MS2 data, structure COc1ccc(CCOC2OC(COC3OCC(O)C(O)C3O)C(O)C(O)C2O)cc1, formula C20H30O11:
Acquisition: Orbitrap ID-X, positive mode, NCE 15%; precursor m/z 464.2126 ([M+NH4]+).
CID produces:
(127.0388 14) [C6H7O3+] / (133.0494 22) [C5H9O4+] / (135.0803 100) [C9H11O+] / (145.0495 28) [C6H9O4+] / (163.0600 24) [C6H11O5+] / (249.1123 23) [C14H17O4+] / (259.0812 30) [C11H15O7+] / (267.1228 30) [C14H19O5+] / (285.1338 13) [C14H21O6+] / (295.1027 29) [C11H19O9+] / (315.1441 25) [C15H23O7+] / (464.2127 37)
